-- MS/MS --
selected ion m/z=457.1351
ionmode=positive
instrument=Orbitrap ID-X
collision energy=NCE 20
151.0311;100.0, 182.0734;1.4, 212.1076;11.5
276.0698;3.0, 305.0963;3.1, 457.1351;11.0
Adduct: [M+H]+
Neutral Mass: 456.1274
Formula: C24H25ClN2O3S
Precursor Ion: C24H26ClN2O3S+
Class: Sulfanilides
Smiles: COc1ccc(S(=O)(=O)Nc2ccccc2CN(C)CC=Cc2ccc(Cl)cc2)cc1
Name: kn-92
